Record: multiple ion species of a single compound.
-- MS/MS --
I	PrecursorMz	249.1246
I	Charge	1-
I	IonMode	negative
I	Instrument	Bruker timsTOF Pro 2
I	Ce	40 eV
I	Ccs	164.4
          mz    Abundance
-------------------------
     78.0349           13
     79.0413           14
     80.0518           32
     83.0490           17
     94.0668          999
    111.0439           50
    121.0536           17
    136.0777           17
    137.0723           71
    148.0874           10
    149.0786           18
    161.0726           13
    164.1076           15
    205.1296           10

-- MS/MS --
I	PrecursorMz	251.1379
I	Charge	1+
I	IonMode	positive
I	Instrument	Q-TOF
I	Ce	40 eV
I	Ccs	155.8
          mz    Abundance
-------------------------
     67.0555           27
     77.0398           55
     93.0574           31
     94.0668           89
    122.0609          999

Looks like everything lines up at 250.1319 from 249.1246 as [M-H]-, 250.1306 from 251.1379 as [M+H]+ neutral.
Question: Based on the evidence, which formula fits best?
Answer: C13H18N2O3
Question: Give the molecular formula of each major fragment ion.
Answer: from the [M-H]- precursor, 137.0723 C7H9N2O-; 111.0439 C6H7O2-; 94.0668 C6H8N-; 80.0518 C5H6N-
Question: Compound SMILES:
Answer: Cc1ccc(C(=O)NC(C)(C(=O)O)C2CC2)n1C
Question: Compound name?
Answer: 2-cyclopropyl-2-[(1,5-dimethyl-1H-pyrrol-2-yl)formamido]propanoic acid
